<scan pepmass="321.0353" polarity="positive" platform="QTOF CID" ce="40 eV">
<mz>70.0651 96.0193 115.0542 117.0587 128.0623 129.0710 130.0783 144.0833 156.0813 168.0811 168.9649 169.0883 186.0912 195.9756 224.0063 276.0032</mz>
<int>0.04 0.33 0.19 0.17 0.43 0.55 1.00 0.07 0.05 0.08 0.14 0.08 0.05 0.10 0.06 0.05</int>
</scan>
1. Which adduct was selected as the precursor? [M+H]+
2. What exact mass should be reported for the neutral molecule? 320.0273
3. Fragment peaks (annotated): 195.9756 C8H7BrN+; 168.9649 C7H6Br+; 144.0833 C10H10N+; 130.0783 C10H10+; 129.0710 C10H9+; 128.0623 C10H8+; 115.0542 C9H7+; 96.0193 C3H2N3O+
4. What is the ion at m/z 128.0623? C10H8+
5. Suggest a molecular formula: C13H13BrN4O
6. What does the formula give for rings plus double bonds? 9
7. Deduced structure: O=C(c1c[nH]nn1)N1CCCC1c1cccc(Br)c1
